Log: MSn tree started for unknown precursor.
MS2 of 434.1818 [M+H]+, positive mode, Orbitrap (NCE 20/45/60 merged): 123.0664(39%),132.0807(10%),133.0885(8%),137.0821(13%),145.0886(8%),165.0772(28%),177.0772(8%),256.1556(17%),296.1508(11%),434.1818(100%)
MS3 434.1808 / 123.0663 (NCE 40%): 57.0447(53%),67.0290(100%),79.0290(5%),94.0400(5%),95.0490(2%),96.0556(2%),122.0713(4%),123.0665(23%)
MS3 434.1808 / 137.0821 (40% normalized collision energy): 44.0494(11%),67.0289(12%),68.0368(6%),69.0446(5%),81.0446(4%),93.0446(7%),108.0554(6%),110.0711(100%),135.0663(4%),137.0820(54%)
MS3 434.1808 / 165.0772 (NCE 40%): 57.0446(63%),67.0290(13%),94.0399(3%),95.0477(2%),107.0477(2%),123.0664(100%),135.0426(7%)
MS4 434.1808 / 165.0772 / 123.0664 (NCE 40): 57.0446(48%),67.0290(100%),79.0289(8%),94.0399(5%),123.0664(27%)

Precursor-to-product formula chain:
C23H24N5O4+, minus C18H17NO4 gives C5H7N4+
C23H24N5O4+, minus C17H15NO4 gives C6H9N4+
C23H24N5O4+, minus C16H15NO3 gives C7H9N4O+, minus C2H2O gives C5H7N4+
Question: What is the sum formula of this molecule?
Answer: C23H23N5O4
Question: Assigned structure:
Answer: O=C(COc1ccc2c(c1)OCO2)Nc1cc(N2CCN(c3ccccc3)CC2)ncn1
